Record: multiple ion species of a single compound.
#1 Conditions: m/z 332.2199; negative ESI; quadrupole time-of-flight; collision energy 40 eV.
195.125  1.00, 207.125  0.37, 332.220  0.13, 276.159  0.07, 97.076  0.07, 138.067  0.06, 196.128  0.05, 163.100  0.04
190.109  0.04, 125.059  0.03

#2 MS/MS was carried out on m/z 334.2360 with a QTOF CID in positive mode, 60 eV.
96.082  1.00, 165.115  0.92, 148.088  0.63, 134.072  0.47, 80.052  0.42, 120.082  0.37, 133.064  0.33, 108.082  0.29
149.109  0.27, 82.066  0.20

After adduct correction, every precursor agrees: 333.2272 from 332.2199 as [M-H]-; 333.2287 from 334.2360 as [M+H]+.
Formula: C16H27N7O
Fragments: from the [M-H]- precursor, 276.159 C12H18N7O-; 207.125 C10H15N4O-; 195.125 C9H15N4O-; 163.100 C8H11N4-; 138.067 C6H8N3O-
Smiles: C(OC)c1n[nH]c(C2CCCCN2Cc2ncnn2C(C)(C)C)n1
Name: 1-[(1-tert-butyl-1H-1,2,4-triazol-5-yl)methyl]-2-[3-(methoxymethyl)-1H-1,2,4-triazol-5-yl]piperidine
